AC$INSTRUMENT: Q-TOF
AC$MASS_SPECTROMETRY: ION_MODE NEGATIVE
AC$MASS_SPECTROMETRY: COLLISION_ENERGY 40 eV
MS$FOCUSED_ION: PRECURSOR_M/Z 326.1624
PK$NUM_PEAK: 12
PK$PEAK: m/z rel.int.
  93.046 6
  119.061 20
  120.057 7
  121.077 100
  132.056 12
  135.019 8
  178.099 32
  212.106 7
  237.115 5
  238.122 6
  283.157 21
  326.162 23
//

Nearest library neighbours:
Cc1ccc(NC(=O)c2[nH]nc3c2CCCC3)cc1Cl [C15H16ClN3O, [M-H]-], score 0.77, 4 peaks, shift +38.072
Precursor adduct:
[M-H]-
Anyone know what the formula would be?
C17H21N5O2
MS2 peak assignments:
283.157 C16H19N4O-, 178.099 C9H12N3O-, 121.077 C7H9N2-
What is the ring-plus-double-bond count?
10
Compound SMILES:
O=C(Nc1ccc(N2CCOCC2)cn1)c1[nH]nc2c1CCCC2
